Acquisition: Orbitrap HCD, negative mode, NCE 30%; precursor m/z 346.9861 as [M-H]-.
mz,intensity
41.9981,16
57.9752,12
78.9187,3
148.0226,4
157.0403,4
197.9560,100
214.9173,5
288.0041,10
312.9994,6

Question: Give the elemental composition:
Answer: C15H13BrN2OS
Question: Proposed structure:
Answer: c1cc(Br)ccc1C(=O)NC(=S)NCc1ccccc1
Question: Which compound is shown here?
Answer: N-benzyl-N'-(4-bromobenzoyl)thiourea
